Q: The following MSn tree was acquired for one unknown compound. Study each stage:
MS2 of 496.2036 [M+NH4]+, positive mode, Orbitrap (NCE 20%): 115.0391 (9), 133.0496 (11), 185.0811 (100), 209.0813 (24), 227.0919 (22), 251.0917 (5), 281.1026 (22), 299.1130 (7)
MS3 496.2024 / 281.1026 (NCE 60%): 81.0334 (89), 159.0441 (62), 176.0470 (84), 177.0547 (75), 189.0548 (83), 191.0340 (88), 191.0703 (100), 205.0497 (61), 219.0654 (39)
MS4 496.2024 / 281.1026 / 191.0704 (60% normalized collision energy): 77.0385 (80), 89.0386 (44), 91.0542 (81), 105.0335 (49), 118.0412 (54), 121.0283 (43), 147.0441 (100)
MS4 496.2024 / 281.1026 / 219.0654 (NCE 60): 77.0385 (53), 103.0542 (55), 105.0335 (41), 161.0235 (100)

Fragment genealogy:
C20H34NO13+, minus C6H17NO7 gives C14H17O6+, minus C3H6O3 gives C11H11O3+
C20H34NO13+, minus C6H17NO7 gives C14H17O6+, minus C2H6O2 gives C12H11O4+
1. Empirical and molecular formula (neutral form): C20H30O13
2. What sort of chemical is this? Organooxygen compounds / Carbohydrates and carbohydrate conjugates
3. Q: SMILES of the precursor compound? c1(OC)cc(OC2OC(COC3OCC(O)(CO)C3O)C(O)C(O)C2O)cc(OC)c1OC
4. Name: Kelampayoside A
5. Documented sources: Nauclea orientalis, Betula maximowicziana, Betula ermanii and others
